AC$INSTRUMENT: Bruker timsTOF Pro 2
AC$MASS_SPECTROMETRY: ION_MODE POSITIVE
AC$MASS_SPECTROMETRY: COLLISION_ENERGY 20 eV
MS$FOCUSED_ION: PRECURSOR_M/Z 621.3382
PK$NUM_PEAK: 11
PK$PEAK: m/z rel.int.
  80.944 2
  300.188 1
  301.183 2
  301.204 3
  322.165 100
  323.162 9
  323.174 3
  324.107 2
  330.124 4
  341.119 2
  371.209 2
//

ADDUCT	[2M+Na]+
FORMULA	C16H21N5O
FRAGMENTS	322.165 C16H21N5NaO+
RDBE	9
